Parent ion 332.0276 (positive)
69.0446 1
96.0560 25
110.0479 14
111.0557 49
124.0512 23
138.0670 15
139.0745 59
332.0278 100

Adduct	[M+H]+
Formula	C12H11ClFN3O3S
Precursor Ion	C12H12ClFN3O3S+
Smiles	COc1cnc(N(C)S(=O)(=O)c2cccc(Cl)c2F)nc1
Instrument	Bruker timsTOF Pro 2
Collision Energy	stepped 20/40/60 eV
Ccs	164.2
